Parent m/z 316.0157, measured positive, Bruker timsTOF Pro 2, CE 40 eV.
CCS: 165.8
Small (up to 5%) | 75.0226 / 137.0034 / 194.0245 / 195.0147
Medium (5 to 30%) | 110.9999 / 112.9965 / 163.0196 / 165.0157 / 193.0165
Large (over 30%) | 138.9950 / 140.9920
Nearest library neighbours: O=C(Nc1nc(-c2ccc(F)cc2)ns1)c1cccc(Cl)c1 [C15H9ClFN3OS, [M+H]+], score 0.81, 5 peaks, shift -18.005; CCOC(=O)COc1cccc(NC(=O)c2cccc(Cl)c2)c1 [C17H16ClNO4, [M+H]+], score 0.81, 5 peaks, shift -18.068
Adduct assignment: [M+H]+
Which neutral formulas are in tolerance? C11H10ClN3O4S (+1.2 ppm), C10H15Cl2NO4S (-4.6 ppm), C17H2F5N (-7.4 ppm); 77 CHNOPSFCl formulas within 10 ppm
Neutral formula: C11H10ClN3O4S
Major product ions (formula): 193.0165 C9H6ClN2O+; 110.9999 C6H4Cl+
Which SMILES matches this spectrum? NC(=O)CS(=O)(=O)Cc1noc(-c2ccc(Cl)cc2)n1
